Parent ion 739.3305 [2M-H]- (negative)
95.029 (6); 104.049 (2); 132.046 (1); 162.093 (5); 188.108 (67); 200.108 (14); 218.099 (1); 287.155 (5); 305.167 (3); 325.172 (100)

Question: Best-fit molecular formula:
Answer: C21H23FN2O3
Question: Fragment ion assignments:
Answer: 325.172 C20H22FN2O-; 200.108 C13H14NO-; 188.108 C12H14NO-
Question: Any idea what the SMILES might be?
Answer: O=C(NC(C(=O)O)c1ccccc1)C1CCCN(Cc2cccc(F)c2)C1
Question: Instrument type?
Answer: Bruker timsTOF Pro 2
Question: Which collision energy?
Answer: 60 eV
Question: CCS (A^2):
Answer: 267.2
